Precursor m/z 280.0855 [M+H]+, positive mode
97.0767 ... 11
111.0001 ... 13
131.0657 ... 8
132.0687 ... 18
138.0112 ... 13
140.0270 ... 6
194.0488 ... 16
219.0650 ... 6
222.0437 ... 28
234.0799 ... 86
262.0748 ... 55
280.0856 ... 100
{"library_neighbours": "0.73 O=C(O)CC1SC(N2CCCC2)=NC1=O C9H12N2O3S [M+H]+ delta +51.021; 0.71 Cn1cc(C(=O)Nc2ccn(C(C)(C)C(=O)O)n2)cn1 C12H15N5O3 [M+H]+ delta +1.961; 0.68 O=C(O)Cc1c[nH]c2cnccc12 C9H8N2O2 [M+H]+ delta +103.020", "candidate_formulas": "C13H14ClN3O2 (+2.8 ppm), C6H16F2N3O5P (-4.8 ppm), C10H18Cl2F3N (+5.0 ppm), C7H14F4N3O2P (+8.1 ppm); 31 CHNOPSFCl formulas within 10 ppm", "formula": "C13H14ClN3O2", "neutral_losses": "H2O (water) to 262.0748", "smiles": "CC(C)(O)C(=O)Nc1cnn(-c2ccc(Cl)cc2)c1", "instrument": "Bruker timsTOF Pro 2", "collision_energy": "stepped 20/40/60 eV", "ccs": "170.7"}
